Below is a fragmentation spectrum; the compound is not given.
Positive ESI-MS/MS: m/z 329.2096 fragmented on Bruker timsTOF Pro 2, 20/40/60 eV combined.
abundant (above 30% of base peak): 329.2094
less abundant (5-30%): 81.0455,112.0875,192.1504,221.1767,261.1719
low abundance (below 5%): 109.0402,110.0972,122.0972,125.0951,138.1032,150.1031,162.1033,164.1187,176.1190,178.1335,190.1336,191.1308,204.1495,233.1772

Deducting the [M+H]+ adduct from the precursor gives 329.2096 - 1.0073 = 328.2023 Da.
23 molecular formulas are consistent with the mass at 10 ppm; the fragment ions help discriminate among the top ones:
C14H25FN6O2 +0.1 ppm, 95%
C15H29N4O2P -1.5 ppm, 95%
C17H24N6O +3.5 ppm, 100%
C14H28N6OS -6.7 ppm, 95%
Fragment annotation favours C17H24N6O, with a +3.5 ppm error and RDBE of 9.
Peak-by-peak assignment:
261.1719 C14H21N4O+, loss of C3H4N2
233.1772 C13H21N4+, loss of C4H4N2O
221.1767 C12H21N4+, loss of C5H4N2O
192.1504 C11H18N3+, loss of C6H7N3O
150.1031 C8H12N3+, loss of C9H13N3O
112.0875 C5H10N3+, loss of C12H15N3O
81.0455 C4H5N2+, loss of C13H20N4O
Match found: C17H24N6O / CC(C)c1n[nH]c(C2CN(C(=O)Cn3cccn3)CC2C2CC2)n1
